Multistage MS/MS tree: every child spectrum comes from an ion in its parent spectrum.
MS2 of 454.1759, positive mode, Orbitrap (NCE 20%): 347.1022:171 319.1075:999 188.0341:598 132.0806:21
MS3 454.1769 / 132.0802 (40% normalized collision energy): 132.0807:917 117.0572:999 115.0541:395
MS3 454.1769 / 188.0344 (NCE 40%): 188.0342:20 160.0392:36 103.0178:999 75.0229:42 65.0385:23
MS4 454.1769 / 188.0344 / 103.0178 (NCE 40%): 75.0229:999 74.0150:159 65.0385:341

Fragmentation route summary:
C27H24N3O4+, minus C18H14N2O4 gives C9H10N+
C27H24N3O4+, minus C17H18N2O gives C10H6NO3+, minus C3H3NO2 gives C7H3O+
Q: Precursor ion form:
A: [M+H]+
Q: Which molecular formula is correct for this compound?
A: C27H23N3O4
Q: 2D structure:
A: Cc1ccccc1NC(=O)C1CCc2ccccc2N1C(=O)c1ccc2c(c1)C(=O)N(C)C2=O
